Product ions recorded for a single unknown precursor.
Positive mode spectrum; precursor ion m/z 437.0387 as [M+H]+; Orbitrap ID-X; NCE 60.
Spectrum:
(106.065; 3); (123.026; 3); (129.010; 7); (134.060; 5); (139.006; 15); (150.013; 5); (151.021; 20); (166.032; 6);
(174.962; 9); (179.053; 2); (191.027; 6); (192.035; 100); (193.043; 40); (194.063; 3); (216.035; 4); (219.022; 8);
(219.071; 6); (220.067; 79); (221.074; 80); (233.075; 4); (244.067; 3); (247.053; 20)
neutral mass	436.0318
precursor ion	C19H18ClN2O4S2+
fragments	247.053 C12H11N2O2S+; 221.074 C11H13N2OS+; 220.067 C11H12N2OS+; 219.022 C10H7N2O2S+; 193.043 C9H9N2OS+; 192.035 C9H8N2OS+; 191.027 C9H7N2OS+; 174.962 C6H4ClO2S+
formula	C19H17ClN2O4S2
rdbe	12
groups	amide, sulfone, benzene ring, thiazole, aryl chloride
smiles	CCOc1ccc(-c2csc(NC(=O)CS(=O)(=O)c3ccc(Cl)cc3)n2)cc1
